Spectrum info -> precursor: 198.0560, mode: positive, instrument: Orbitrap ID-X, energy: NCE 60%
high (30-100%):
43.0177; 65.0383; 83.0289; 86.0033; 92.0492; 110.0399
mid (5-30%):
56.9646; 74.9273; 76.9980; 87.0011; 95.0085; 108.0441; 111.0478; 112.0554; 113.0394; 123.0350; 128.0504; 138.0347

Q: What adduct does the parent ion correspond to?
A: [M+H]+
Q: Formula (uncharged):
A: C9H8FNO3
Q: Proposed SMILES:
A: CC(=O)Nc1ccc(F)c(C(=O)O)c1
Q: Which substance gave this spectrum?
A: 5-acetamido-2-fluorobenzoic acid
